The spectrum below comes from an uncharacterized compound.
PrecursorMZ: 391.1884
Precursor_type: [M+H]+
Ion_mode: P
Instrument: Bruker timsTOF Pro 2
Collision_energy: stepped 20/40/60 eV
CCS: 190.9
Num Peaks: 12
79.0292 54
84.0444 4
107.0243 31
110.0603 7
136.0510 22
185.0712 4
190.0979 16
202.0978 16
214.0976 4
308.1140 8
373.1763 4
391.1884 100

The [M+H]+ assignment implies a neutral mass of 391.1884 - 1.0073 = 390.1811 Da.
101 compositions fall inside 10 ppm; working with C21H22N6O2 (+1.8 ppm; RDBE 14).
Breaking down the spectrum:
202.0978 C11H12N3O+, loss of C10H11N3O
190.0979 C10H12N3O+, loss of C11H11N3O
185.0712 C11H9N2O+, loss of C10H14N4O
136.0510 C6H6N3O+, loss of C15H17N3O
110.0603 C6H8NO+, loss of C15H15N5O
107.0243 C5H3N2O+, loss of C16H20N4O
79.0292 C4H3N2+, loss of C17H20N4O2
Which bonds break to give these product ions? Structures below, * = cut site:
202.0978 *Nc1nc(C)cc(Oc2ccccc2)n1
190.0979 *C1CCN(C(=O)c2cnccn2)CC1
185.0712 *c1nc(C)cc(Oc2ccccc2)n1
110.0603 *C(=O)N1CCC(*)CC1
These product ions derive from Cc1cc(Oc2ccccc2)nc(NC2CCN(C(=O)c3cnccn3)CC2)n1, molecular formula C21H22N6O2.
